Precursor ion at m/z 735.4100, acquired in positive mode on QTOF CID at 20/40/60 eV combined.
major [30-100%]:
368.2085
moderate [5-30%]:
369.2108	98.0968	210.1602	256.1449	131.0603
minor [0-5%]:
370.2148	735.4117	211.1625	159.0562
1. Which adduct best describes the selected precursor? [2M+H]+
2. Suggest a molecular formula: C20H25N5O2
3. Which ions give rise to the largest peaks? 368.2085 C20H26N5O2+, 210.1602 C11H20N3O+, 98.0968 C6H12N+
4. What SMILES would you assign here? c1ccc2c(CC(=O)N3CCCCCC3c3noc(C(C)C)n3)c[nH]c2n1
